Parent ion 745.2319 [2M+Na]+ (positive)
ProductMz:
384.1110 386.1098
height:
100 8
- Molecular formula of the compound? C16H19N5O3S
- Instrument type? Bruker timsTOF Pro 2
- CE: 20 eV
- CCS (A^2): 254.4
